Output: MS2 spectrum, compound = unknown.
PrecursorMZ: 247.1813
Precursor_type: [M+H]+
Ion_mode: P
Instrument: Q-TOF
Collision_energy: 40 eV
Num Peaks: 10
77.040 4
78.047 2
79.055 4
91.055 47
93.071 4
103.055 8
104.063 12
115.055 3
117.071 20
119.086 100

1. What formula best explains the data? C15H22N2O
2. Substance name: (3S,4S)-1-[(4-ethylphenyl)methyl]-4-methylpyrrolidine-3-carboxamide
3. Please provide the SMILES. CCc1ccc(CN2CC(C)C(C(N)=O)C2)cc1
